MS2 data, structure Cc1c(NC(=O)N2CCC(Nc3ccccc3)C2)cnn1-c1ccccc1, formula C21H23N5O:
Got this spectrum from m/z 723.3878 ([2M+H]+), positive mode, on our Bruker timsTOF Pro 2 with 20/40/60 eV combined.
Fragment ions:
# s (30-100%)
362.198,200.083
# m (5-30%)
163.124,174.103,189.102
# w (0-5%)
161.072
CCS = 276.7
